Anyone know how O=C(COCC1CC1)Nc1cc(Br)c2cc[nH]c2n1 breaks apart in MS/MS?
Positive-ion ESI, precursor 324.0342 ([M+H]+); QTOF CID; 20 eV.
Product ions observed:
324.035, 100 [C13H15BrN3O2+]
251.977, 93 [C9H7BrN3O+]
269.988, 86 [C9H9BrN3O2+]
266.029, 21 [C11H13BrN3+]
306.024, 18 [C13H13BrN3O+]
281.988, 13 [C10H9BrN3O2+]
223.982, 12 [C8H7BrN3+]
211.982, 12 [C7H7BrN3+]
221.967, 11 [C8H5BrN3+]
276.013, 2 [C12H11BrN3+]
278.029, 2 [C12H13BrN3+]
Collision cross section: 168.7
